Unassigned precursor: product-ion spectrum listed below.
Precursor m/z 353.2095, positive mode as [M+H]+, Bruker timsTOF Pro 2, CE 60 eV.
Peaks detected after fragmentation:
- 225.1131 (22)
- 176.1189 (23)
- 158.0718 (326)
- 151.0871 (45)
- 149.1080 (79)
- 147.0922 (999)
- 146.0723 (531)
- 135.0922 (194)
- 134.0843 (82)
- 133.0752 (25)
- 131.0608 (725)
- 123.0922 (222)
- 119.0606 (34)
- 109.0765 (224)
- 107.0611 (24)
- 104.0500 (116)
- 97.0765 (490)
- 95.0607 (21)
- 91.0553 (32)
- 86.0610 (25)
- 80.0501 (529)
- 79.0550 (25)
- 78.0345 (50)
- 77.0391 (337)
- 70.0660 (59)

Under [M+H]+, neutral M equals 353.2095 - 1.0073 = 352.2022 Da.
At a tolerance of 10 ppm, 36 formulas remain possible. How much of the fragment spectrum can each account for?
C16H25FN6O2 -0.2 ppm, 96%
C17H29N4O2P -1.7 ppm, 98%
C19H24N6O +3.0 ppm, 96%
C16H28N6OS -6.6 ppm, 96%
Equal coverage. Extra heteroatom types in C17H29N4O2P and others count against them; C19H24N6O stands (+3.0 ppm, RDBE 11).
Fragment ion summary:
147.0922 C9H11N2+, loss of C10H14N4O
146.0723 C8H8N3+, loss of C11H17N3O
131.0608 C8H7N2+, loss of C11H18N4O
97.0765 C5H9N2+, loss of C14H16N4O
80.0501 C5H6N+, loss of C14H19N5O
The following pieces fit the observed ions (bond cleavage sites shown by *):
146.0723 *c1nncn1-c1ccccc1
97.0765 *c1nc(C)c(C)[nH]1
Answer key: 3-{[(2S,4R)-2-(4,5-dimethyl-1H-imidazol-2-yl)-4-methoxypyrrolidin-1-yl]methyl}-4-phenyl-4H-1,2,4-triazole (C19H24N6O); SMILES COC1CC(c2nc(C)c(C)[nH]2)N(Cc2nncn2-c2ccccc2)C1
Stereochemistry: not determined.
